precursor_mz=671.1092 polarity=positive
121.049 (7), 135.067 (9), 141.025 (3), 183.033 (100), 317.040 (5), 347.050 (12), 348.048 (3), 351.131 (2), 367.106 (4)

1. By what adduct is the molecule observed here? [2M+Na]+
2. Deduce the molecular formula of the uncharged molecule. C14H16N2O3S2
3. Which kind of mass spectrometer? Bruker timsTOF Pro 2
4. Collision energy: 60 eV
5. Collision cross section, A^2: 246.0
